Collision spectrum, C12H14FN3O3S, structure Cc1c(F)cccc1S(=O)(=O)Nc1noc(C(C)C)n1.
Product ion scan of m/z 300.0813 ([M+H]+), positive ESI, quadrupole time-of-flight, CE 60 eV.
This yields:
m/z: 109.0455; int: 100,
m/z: 83.0294; int: 77,
m/z: 89.0386; int: 9,
m/z: 151.0553; int: 9,
m/z: 124.0559; int: 3,
m/z: 95.0302; int: 3,
m/z: 109.0114; int: 2
CCS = 163.6
